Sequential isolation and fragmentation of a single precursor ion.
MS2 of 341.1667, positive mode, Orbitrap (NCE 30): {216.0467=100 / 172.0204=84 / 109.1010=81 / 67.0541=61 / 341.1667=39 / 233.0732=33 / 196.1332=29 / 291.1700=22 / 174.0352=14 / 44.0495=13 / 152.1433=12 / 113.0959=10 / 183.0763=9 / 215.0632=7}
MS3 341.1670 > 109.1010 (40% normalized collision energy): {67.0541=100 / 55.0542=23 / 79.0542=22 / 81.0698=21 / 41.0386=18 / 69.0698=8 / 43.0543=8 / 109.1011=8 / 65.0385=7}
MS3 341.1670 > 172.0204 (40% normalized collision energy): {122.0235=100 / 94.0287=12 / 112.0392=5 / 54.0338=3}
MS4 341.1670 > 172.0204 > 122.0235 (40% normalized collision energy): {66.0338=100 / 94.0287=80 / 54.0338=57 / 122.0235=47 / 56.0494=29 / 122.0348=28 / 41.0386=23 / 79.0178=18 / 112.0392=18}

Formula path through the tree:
C17H23F2N2O3+ -(C9H10F2N2O3)-> C8H13+
C17H23F2N2O3+ -(C10H19NO)-> C7H4F2NO2+ -(CF2)-> C6H4NO2+
Adduct	[M+H]+
Formula	C17H22F2N2O3
Smiles	C1CCCC2(CC1)CN(C(=O)c1ccc(OC(F)F)nc1)CCO2
